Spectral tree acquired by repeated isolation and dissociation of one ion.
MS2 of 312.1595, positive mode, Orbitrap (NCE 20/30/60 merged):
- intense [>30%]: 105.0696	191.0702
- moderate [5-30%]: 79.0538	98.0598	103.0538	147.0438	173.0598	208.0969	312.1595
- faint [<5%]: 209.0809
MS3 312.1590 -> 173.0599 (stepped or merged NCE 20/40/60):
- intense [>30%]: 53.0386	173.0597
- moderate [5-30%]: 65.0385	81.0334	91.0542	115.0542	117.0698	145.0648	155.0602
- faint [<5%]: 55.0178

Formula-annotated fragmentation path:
C19H22NO3+ -(C8H13NO)-> C11H9O2+
By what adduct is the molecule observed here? [M+H]+. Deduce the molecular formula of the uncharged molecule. C19H21NO3. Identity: 3-(2,3-dihydro-1,4-benzodioxin-2-yl)-N-(1-phenylethyl)propanamide. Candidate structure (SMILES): O=C(CCC1COc2ccccc2O1)NC(C)c1ccccc1.
